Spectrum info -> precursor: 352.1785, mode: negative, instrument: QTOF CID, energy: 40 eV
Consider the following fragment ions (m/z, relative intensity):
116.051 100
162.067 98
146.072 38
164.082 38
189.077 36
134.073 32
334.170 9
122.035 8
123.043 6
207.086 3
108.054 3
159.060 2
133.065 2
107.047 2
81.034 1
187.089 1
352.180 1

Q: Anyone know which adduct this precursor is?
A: [M-H]-
Q: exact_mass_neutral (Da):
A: 353.1852
Q: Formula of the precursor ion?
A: C19H22N5O2-
Q: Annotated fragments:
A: 162.067 C8H8N3O-, 146.072 C8H8N3-, 116.051 C8H6N-
Q: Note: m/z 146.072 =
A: C8H8N3-
Q: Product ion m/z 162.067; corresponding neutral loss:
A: C11H14N2O
Q: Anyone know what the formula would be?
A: C19H23N5O2
Q: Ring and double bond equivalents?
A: 11
Q: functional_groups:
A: amide, alcohol, benzene ring, indole
Q: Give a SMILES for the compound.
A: c12ccccc1n(CC)c(C(=O)NCC1CC(c3nnc[nH]3)CC1O)c2
